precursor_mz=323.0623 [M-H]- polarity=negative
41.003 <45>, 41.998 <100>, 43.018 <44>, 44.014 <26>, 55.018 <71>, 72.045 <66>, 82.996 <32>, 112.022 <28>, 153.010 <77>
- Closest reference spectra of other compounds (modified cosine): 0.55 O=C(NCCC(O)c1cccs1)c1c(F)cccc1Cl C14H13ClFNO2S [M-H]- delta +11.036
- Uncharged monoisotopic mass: 324.0699
- Formula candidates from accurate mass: C15H17ClN2O2S (-1.1 ppm), C11H20Cl2F2O4 (-3.4 ppm), C11H18FN2O4PS (-4.1 ppm); 48 CHNOPSFCl formulas within 5 ppm
- Chemical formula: C15H17ClN2O2S
- Diagnostic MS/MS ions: 41.998 = cyanate
- Proposed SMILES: O=C(NCCC(O)c1cccc(Cl)c1)NCc1cccs1
- Annotated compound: 1-(3-(3-chlorophenyl)-3-hydroxypropyl)-3-(thiophen-2-ylmethyl)urea
- MS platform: Orbitrap ID-X
- Which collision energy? NCE 60
